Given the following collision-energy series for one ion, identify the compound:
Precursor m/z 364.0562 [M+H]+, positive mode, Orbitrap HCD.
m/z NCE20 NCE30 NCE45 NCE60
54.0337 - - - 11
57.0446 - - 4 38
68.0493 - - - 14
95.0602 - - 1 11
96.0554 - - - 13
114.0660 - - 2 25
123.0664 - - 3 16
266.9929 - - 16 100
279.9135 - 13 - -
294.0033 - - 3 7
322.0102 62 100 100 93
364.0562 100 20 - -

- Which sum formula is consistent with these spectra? C15H15BrFN5
- Resolved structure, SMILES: Cc1nc(-c2cnc(-c3ccc(Br)cc3F)[nH]2)n(C(C)C)n1
